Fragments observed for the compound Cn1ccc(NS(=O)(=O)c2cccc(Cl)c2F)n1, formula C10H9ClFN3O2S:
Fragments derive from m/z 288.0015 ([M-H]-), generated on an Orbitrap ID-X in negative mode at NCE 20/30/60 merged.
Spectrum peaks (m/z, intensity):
high (over 30%) at m/z 189.009, 252.972 [C9H4ClN3O2S-], 288.003 [C10H8ClFN3O2S-].
mid (5 to 30%) at m/z 63.962 [O2S-], 96.056 [C4H6N3-], 267.994 [C10H7ClN3O2S-].
